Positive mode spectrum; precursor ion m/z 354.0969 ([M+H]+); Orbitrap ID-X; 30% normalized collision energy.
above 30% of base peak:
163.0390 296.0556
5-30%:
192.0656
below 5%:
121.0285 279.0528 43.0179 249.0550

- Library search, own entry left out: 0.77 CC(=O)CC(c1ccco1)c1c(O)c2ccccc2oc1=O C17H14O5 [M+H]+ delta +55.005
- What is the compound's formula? C19H15NO6
- Parent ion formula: C19H16NO6+
- Which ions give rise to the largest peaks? 296.0556 C16H10NO5+; 192.0656 C10H10NO3+; 163.0390 C9H7O3+
- DBE: 13
- To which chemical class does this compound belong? Phenylpropanoids and polyketides > Coumarins and derivatives > Hydroxycoumarins
- Translate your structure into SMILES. CC(=O)CC(c1ccc([N+](=O)[O-])cc1)c1c(O)c2ccccc2oc1=O
- Name: Acenocoumarol
